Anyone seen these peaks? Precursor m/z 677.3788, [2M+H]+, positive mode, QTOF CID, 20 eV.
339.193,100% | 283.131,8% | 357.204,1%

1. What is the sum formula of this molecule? C18H22N6O
2. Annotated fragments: 339.193 C18H23N6O+; 283.131 C14H15N6O+
3. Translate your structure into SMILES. n1c(-c2cccc(NC(=O)c3cc(C)n(C(C)(C)C)n3)c2)ncn1C
